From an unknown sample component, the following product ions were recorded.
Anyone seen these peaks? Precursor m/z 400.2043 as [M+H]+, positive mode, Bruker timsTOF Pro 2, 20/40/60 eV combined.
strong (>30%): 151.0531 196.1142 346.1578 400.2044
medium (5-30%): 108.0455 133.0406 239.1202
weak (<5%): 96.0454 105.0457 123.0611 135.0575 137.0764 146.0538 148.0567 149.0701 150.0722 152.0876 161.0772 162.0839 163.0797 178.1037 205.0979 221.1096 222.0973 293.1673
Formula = C22H26FN3O3
Smiles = Cc1cc(C2CN(C(=O)NCc3ccc(OCC4CC4)nc3)CCO2)ccc1F
Name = N-{[6-(cyclopropylmethoxy)pyridin-3-yl]methyl}-2-(4-fluoro-3-methylphenyl)morpholine-4-carboxamide
